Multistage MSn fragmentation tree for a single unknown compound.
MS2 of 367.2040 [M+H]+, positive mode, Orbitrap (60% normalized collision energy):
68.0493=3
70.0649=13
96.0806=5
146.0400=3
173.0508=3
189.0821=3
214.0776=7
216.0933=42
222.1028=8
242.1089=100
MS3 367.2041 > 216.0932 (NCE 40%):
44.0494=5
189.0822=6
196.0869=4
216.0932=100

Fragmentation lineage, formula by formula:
C20H24FN6+ -(C8H13N3)-> C12H11FN3+
State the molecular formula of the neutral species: C20H23FN6. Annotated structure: Cc1cnn(CCN2CCN(c3ncnc(-c4ccccc4)c3F)CC2)c1.
